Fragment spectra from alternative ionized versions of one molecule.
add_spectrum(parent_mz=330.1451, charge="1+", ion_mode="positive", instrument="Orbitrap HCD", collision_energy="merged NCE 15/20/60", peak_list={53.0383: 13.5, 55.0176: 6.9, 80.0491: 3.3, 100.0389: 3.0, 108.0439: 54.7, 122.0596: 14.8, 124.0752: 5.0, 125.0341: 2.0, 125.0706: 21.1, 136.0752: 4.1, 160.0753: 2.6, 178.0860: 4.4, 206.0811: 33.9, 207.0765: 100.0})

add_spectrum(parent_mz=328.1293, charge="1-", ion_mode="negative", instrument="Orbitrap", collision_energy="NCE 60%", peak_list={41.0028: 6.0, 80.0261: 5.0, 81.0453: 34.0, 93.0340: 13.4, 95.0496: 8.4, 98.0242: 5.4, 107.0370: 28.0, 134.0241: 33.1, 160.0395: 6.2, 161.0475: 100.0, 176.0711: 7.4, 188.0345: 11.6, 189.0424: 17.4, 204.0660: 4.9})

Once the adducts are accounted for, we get 329.1378 from 330.1451 as [M+H]+, 329.1366 from 328.1293 as [M-H]-.
Formula	C17H19N3O4
Fragments	from the [M-H]- precursor, 189.0424 C10H7NO3-, 161.0475 C9H7NO2-, 134.0241 C7H4NO2-, 107.0370 C6H5NO-, 81.0453 C4H5N2-
Smiles	COc1ccc(NC(=O)CCC(=O)NN=Cc2ccc(C)o2)cc1
